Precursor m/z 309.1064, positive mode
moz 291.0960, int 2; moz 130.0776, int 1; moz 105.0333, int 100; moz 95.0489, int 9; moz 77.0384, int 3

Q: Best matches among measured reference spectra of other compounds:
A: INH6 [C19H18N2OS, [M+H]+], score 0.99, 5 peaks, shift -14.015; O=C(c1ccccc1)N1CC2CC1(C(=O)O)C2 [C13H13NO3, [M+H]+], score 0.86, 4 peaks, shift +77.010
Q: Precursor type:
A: [M+H]+
Q: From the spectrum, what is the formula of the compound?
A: C18H16N2OS
Q: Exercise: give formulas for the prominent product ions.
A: 105.0333 C7H5O+, 77.0384 C6H5+
Q: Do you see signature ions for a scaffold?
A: 105.0333 = benzoyl, 77.0384 = phenyl
Q: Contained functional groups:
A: amide; benzene ring; thiazole
Q: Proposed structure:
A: Cc1ccc(-c2csc(NC(=O)c3ccccc3)n2)c(C)c1
Q: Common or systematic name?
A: INH1
Q: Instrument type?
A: Orbitrap ID-X
Q: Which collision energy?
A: NCE 45
